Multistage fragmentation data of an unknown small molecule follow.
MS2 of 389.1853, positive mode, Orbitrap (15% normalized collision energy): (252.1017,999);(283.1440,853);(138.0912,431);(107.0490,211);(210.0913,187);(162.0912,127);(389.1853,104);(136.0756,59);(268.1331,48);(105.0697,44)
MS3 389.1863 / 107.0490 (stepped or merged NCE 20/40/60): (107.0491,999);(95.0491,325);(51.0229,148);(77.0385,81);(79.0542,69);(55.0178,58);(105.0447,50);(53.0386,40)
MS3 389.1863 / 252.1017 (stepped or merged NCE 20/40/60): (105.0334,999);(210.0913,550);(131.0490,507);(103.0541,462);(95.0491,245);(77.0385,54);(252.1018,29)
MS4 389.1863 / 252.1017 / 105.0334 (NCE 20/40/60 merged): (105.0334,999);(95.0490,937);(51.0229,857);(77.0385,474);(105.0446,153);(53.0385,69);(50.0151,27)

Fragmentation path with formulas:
C24H25N2O3+, minus C17H18N2O2 gives C7H7O+
C24H25N2O3+, minus C8H11NO gives C16H14NO2+, minus C9H9NO gives C7H5O+
Precursor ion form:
[M+H]+
Anyone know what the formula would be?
C24H24N2O3
Deduced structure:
CN(Cc1ccc(O)cc1)C(=O)CC(NC(=O)c1ccccc1)c1ccccc1
